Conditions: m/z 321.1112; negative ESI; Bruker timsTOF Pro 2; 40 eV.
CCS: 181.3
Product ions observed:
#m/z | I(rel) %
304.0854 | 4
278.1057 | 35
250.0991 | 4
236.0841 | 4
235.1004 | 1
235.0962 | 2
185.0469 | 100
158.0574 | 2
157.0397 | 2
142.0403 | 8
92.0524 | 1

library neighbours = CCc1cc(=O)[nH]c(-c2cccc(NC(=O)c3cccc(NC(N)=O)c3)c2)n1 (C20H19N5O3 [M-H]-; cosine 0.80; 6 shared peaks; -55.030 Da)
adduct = [M-H]-
candidate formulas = C16H14N6O2 (+2.0 ppm), C12H19FN2O7 (+2.6 ppm), C11H20FN4O4P (-6.7 ppm), C8H21ClF2N6OS (+9.5 ppm); 62 CHNOPSFCl formulas within 10 ppm
formula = C16H14N6O2
smiles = NC(=O)Nc1cccc(C(=O)Nc2cccc(-c3nnc[nH]3)c2)c1
